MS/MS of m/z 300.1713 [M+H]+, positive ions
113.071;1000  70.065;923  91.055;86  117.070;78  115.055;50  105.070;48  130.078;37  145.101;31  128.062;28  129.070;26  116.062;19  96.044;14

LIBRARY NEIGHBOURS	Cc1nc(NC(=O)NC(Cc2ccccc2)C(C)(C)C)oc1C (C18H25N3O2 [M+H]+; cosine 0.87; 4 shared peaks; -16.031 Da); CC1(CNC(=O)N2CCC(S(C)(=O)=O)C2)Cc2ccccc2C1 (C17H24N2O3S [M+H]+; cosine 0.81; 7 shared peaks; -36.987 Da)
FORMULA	C17H21N3O2
DIAGNOSTIC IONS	91.055 = benzyl/tropylium
SMILES	O=C(NCC1CCCc2ccccc21)Nc1nc(C)c(C)o1
INSTRUMENT	Bruker timsTOF Pro 2
COLLISION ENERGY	60 eV
CCS	169.8
